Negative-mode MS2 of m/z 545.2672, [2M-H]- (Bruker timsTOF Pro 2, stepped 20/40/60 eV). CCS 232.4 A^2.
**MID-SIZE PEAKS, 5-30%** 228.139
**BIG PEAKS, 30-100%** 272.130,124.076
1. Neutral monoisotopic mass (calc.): 273.1365
2. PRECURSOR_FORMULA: C32H37N2O6-
3. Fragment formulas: 272.130 C16H18NO3-; 228.139 C15H18NO-; 124.076 C7H10NO-
4. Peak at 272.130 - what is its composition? C16H18NO3-
5. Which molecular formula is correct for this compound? C16H19NO3
6. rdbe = 8
7. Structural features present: carboxylic acid, amide, benzene ring
8. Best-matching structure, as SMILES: O=C(O)Cc1ccc(CNC(=O)C2CC=CCC2)cc1
